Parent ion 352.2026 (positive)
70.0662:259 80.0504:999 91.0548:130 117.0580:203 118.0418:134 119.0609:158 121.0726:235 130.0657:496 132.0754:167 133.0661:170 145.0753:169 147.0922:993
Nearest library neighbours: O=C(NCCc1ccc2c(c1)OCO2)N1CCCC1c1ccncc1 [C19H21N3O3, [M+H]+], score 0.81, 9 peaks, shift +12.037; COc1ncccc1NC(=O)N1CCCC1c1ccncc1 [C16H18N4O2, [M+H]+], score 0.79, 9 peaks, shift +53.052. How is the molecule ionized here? [M+H]+. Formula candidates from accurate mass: C12H27FN7O2P (+1.5 ppm), C21H25N3O2 (+1.8 ppm), C13H30ClN7S (-5.3 ppm), C18H26F5N (-9.2 ppm); 33 CHNOPSFCl formulas within 10 ppm. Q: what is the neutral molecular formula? C21H25N3O2. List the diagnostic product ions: 70.0662 = pyrrolinium (proline/pyrrolidine immonium). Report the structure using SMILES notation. C1CCN(C(=O)NCC2(c3cccc(OC)c3)CC2)C1c1ccncc1. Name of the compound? N-{[1-(3-methoxyphenyl)cyclopropyl]methyl}-2-(pyridin-4-yl)pyrrolidine-1-carboxamide. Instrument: Bruker timsTOF Pro 2. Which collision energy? 60 eV. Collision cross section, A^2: 182.4.
